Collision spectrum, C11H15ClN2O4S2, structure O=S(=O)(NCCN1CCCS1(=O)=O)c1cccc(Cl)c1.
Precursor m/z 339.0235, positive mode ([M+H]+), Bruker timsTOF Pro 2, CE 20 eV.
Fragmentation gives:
84.082:3[C5H10N+] 111.000:5[C6H4Cl+] 134.027:54[C4H8NO2S+] 148.043:100[C5H10NO2S+] 174.962:16[C6H4ClO2S+] 218.004:91[C8H9ClNO2S+] 339.024:85[C11H16ClN2O4S2+]
